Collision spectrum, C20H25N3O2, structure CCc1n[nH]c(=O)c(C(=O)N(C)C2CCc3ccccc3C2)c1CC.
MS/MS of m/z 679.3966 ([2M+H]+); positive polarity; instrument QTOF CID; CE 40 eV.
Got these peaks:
[131.086,28] [179.082,8] [192.114,15] [210.124,99] [340.202,100]
CCS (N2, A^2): 261.2
